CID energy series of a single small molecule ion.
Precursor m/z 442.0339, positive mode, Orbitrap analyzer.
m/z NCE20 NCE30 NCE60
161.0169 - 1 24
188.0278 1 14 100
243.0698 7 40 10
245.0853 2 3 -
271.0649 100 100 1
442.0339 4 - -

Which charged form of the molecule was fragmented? [M+H]+
What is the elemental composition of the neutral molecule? C19H16BrN5OS
Best-matching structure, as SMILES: c1(CC)nnc2c(SCC(=O)Nc3ccccc3Br)nc3ccccc3n12
